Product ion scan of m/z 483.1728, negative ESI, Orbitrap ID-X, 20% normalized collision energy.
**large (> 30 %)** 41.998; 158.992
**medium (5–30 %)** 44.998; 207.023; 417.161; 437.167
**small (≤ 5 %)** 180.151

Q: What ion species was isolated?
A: [M+HCOO]-
Q: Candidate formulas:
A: C14H33Cl2FN6O2S (-0.2 ppm), C20H27FN4O4S (+2.0 ppm), C16H32F2O9S (+2.5 ppm); 103 CHNOPSFCl formulas within 5 ppm
Q: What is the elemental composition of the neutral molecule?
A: C20H27FN4O4S
Q: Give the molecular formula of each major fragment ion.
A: 437.167 C20H26FN4O4S-; 207.023 C9H7N2O2S-; 158.992 C6H4FO2S-; 41.998 CNO-
Q: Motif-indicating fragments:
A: 41.998 = cyanate
Q: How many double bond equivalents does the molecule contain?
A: 9
Q: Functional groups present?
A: amide; sulfone; tertiary amine; benzene ring; piperidine; aryl fluoride
Q: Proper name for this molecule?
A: 3-[2-(4-FLUOROBENZENESULFONYL)ETHYL]-N-[3-(3-METHYLPIPERIDIN-1-YL)PROPYL]-1,2,4-OXADIAZOLE-5-CARBOXAMIDE
Q: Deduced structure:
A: CC1CCCN(CCCNC(=O)c2nc(CCS(=O)(=O)c3ccc(F)cc3)no2)C1
